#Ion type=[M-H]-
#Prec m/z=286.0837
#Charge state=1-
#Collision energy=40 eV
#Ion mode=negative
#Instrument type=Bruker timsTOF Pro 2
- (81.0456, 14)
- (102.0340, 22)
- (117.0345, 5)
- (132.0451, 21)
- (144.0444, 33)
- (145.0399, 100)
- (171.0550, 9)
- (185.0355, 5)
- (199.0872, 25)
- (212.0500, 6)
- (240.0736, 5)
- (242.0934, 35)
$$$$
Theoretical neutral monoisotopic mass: 287.0906
Formula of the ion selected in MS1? C14H12N3O4-
Interpreted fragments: 242.0934 C13H12N3O2-, 185.0355 C10H5N2O2-, 145.0399 C8H5N2O-
Ion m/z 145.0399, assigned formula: C8H5N2O-
What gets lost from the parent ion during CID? CO2 (carbon dioxide) to 242.0934
Formula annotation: C14H13N3O4
What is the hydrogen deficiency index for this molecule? 10
Which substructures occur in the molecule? carboxylic acid; amide; benzene ring; pyrrolidine
Canonical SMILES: O=C(O)C1CCCN1C(=O)c1n[nH]c(=O)c2ccccc12
